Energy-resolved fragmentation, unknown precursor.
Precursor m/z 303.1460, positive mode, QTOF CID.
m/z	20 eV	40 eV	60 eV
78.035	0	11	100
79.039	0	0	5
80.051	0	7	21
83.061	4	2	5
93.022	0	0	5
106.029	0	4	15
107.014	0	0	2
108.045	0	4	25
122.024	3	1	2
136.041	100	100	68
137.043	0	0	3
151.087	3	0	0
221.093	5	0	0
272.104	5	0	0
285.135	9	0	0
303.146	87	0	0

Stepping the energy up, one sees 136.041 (C7H6NO2+) lose its lead to 78.035 (C5H4N+).
Question: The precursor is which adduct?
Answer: [M+H]+
Question: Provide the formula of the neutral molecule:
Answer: C15H18N4O3
Question: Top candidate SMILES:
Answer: COc1ncccc1C(=O)NC1CC(O)C1n1cc(C)cn1
